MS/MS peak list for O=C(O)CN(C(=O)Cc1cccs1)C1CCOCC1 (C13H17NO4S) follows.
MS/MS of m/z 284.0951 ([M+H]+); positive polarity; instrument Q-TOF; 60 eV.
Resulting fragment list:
mass_to_charge: [67.053, 88.040, 97.011, 99.007, 109.011, 111.025, 125.006]
int: [6, 2, 100, 3, 4, 2, 2]
CCS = 161.9
